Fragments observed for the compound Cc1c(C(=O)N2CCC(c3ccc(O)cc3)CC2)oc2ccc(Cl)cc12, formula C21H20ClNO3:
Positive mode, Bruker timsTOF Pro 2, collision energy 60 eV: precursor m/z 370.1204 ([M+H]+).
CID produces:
over 30%: 193.0058 [C10H6ClO2+],137.0160 [C8H6Cl+],102.0468 [C8H6+]. 5 to 30%: 107.0497 [C7H7O+],101.0390 [C8H5+],165.0110 [C9H6ClO+],149.0159 [C9H6Cl+]. up to 5%: 105.0704 [C8H9+],131.0492 [C9H7O+],146.0730,75.0234 [C6H3+],91.0548 [C7H7+],133.0650 [C9H9O+],77.0391 [C6H5+],119.0496 [C8H7O+],132.0568.
